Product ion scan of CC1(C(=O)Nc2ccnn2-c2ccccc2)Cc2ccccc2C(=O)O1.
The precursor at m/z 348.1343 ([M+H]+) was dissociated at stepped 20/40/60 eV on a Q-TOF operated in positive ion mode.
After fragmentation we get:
91.055 [4%]
106.066 [4%]
115.055 [18%]
117.071 [9%]
133.029 [4%]
143.051 [21%]
145.066 [18%]
160.088 [18%]
186.067 [18%]
189.055 [5%]
320.141 [4%]
330.125 [4%]
348.136 [100%]
Ion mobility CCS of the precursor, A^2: 178.7
